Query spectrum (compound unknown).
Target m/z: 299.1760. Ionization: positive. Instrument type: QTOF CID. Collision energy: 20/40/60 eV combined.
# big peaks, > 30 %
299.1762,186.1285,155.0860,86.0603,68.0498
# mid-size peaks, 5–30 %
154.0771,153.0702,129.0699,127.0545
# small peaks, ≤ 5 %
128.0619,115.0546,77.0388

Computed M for [M+H]+: 299.1760 - 1.0073 = 298.1687
24 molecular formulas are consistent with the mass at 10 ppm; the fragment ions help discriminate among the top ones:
C9H24FN6O2P +1.6 ppm, 96%
C18H22N2O2 +2.0 ppm, 98%
C8H20F2N8O2 +3.3 ppm, 96%
C8H23FN8OS -4.1 ppm, 68%
C11H19FN8O +7.2 ppm, 98%
Rather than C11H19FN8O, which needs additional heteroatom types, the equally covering C18H22N2O2 is selected (+2.0 ppm, RDBE 9).
Key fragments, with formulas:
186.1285 C13H16N+, loss of C5H7NO2
155.0860 C12H11+, loss of C6H12N2O2
154.0771 C12H10+, loss of C6H13N2O2
153.0702 C12H9+, loss of C6H14N2O2
127.0545 C10H7+, loss of C8H16N2O2
86.0603 C4H8NO+, loss of C14H15NO
68.0498 C4H6N+, loss of C14H17NO2
Annotated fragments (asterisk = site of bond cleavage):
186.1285 *N(C)CCc1cccc2ccccc12
155.0860 *CCc1cccc2ccccc12
154.0771 *CCc1cccc2ccccc12
153.0702 *CCc1cccc2ccccc12
What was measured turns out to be CN(CCc1cccc2ccccc12)C(=O)C1CC(O)CN1, i.e. C18H22N2O2.
